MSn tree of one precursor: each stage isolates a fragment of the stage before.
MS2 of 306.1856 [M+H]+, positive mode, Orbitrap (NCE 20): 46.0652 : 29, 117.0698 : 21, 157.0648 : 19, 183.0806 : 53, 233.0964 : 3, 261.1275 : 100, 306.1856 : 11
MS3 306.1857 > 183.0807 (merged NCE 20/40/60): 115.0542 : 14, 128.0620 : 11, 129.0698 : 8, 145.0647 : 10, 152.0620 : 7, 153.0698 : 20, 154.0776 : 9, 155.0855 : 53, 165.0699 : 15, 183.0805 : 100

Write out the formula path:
C21H24NO+ -(C8H13N)-> C13H11O+
Q: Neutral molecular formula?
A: C21H23NO
Q: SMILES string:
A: CN(C)C(CCOc1cccc2ccccc12)c1ccccc1
Q: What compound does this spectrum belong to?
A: Dapoxetine
